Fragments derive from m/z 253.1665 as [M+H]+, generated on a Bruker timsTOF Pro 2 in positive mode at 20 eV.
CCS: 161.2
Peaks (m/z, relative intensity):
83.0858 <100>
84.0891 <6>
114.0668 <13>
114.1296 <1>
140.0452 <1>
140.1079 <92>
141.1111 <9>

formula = C12H20N4O2
smiles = Cc1noc(CNC(=O)N(C)C2CCCCC2)n1
